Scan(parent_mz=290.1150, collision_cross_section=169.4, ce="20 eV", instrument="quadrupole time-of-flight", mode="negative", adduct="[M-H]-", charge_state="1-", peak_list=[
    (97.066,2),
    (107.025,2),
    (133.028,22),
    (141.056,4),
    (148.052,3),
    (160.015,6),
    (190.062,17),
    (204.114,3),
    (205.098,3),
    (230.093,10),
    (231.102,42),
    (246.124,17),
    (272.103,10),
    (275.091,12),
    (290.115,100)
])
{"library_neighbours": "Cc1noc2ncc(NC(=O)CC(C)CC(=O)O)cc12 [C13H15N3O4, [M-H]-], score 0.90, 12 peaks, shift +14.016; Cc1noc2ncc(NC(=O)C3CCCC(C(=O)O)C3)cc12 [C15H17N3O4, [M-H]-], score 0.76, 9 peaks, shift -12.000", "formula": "C14H17N3O4", "smiles": "CC(C)(CC(=O)O)CC(=O)Nc1cnc2onc(C)c2c1"}
